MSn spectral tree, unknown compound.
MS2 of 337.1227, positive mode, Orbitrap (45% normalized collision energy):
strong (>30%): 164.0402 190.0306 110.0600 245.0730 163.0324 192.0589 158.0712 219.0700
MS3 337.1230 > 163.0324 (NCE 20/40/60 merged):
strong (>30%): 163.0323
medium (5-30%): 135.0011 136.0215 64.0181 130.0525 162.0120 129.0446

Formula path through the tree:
C17H17N6S+ -(C9H10N4)-> C8H7N2S+
Question: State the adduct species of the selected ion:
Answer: [M+H]+
Question: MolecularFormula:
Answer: C17H16N6S
Question: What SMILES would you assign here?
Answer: CCc1nc(Nc2cnn(Cc3ccccn3)c2)c2ccsc2n1
